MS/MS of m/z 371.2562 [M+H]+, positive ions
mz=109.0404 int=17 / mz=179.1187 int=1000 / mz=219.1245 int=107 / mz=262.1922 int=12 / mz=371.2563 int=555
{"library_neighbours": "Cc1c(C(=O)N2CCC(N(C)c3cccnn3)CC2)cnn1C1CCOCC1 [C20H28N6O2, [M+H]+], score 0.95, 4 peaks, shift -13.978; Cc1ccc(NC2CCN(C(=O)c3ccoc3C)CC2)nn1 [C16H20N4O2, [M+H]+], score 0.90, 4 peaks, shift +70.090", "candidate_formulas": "C20H30N6O (+2.2 ppm), C15H30F4N6 (+5.7 ppm), C19H34N2O5 (+5.8 ppm), C17H34N6OS (-6.9 ppm); 28 CHNOPSFCl formulas within 10 ppm", "formula": "C20H30N6O", "smiles": "Cc1c(C(=O)N2CCC(N(C)c3cccnn3)CC2)cnn1CCC(C)C", "instrument": "Bruker timsTOF Pro 2", "collision_energy": "20 eV", "ccs": "199.5"}
